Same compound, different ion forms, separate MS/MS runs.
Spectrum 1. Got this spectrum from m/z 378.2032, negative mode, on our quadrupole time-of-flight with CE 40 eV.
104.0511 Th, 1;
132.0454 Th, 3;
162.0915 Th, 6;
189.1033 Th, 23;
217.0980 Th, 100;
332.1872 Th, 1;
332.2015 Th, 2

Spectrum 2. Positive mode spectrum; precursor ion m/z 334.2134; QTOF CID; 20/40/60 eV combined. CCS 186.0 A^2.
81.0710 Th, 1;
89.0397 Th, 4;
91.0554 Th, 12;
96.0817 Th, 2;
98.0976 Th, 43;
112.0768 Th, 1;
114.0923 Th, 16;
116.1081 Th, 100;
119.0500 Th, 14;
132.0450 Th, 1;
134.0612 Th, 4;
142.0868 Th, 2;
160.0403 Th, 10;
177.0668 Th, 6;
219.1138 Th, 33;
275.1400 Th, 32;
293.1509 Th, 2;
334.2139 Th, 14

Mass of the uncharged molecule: 333.2050 from 378.2032 as [M+HCOO]-; 333.2061 from 334.2134 as [M+H]+.
{"formula": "C18H27N3O3", "fragments": "from the [M+HCOO]- precursor, 217.0980 C12H13N2O2-; 189.1033 C11H13N2O-; 162.0915 C10H12NO-; 132.0454 C8H6NO-", "smiles": "CC(C)NC(=O)c1cccc(CNC(=O)N2CC(C)OC(C)C2)c1"}
